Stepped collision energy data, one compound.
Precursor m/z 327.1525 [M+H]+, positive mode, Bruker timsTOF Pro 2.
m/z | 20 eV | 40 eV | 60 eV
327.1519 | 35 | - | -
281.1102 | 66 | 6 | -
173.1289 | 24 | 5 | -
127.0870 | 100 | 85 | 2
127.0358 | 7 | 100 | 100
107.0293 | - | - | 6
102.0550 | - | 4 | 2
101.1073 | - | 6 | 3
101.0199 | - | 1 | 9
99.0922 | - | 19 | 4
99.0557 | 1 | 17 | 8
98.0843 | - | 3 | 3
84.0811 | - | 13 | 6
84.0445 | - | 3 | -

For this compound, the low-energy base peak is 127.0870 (C6H11N2O+) and the high-energy base peak is 127.0358 (C7H5F2+).
1. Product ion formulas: 281.1102 C14H15F2N2O2+, 173.1289 C8H17N2O2+, 127.0870 C6H11N2O+, 127.0358 C7H5F2+, 99.0922 C5H11N2+, 99.0557 C4H7N2O+, 84.0811 C5H10N+
2. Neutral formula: C16H20F2N2O3
3. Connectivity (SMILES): C(C(=O)N1CCCN(C(=O)OCC)CC1)c1cccc(F)c1F
